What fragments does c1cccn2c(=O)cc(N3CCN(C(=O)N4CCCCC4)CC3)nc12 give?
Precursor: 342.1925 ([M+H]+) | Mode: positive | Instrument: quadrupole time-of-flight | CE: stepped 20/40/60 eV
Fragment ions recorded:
69.0700 17 C5H9+
78.0338 6 C5H4N+
84.0809 3 C5H10N+
112.0761 78 C6H10NO+
145.0404 12 C8H5N2O+
257.1039 15 C13H13N4O2+
342.1932 100 C18H24N5O2+
